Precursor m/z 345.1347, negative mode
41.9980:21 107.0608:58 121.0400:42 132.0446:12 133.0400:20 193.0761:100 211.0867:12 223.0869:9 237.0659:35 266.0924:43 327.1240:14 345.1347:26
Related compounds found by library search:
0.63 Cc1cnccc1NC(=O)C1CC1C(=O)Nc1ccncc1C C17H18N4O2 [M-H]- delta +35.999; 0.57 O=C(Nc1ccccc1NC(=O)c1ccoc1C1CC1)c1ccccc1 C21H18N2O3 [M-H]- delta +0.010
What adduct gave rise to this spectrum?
[M-H]-
Molecule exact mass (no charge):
346.1430
Which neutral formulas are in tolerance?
C10H24FN4O6P (+0.7 ppm), C13H15FN10O (+1.6 ppm), C20H18N4O2 (-2.9 ppm), C12H25ClF2N4OS (+4.1 ppm); 39 CHNOPSFCl formulas within 5 ppm
Formula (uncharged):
C20H18N4O2
To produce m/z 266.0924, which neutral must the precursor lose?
C5H5N
Identify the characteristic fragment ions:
41.9980 = cyanate
Any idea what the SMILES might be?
Cc1ccnc(NC(=O)c2cccc(NC(=O)c3cccnc3)c2C)c1
MS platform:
Orbitrap ID-X
Energy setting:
NCE 45%
